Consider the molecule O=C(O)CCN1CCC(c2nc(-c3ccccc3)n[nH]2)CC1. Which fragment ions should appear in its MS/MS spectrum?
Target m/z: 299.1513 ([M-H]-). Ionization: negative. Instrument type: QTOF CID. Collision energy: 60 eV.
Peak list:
> 115.041; 66
> 157.064; 208
> 158.073; 48 C9H8N3-
> 170.073; 999 C10H8N3-
> 181.064; 69
> 183.081; 61
> 184.090; 126
> 196.086; 109 C12H10N3-
> 197.080; 60
> 225.115; 29 C13H13N4-
> 227.131; 339 C13H15N4-
> 228.129; 63
